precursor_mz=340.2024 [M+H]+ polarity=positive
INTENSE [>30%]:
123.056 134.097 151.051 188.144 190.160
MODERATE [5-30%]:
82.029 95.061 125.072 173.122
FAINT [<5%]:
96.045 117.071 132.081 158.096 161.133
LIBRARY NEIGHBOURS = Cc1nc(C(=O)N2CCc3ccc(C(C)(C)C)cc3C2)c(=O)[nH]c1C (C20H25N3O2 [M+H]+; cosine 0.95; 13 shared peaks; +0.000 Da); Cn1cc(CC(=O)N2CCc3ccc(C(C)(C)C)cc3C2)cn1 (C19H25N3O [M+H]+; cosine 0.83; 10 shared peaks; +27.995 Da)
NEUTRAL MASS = 339.1947
FORMULA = C20H25N3O2
RDBE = 10
SMILES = Cc1nc(C(=O)N2CCc3cc(C(C)(C)C)ccc3C2)c(=O)[nH]c1C
INSTRUMENT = Bruker timsTOF Pro 2
COLLISION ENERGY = 40 eV
CCS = 191.7
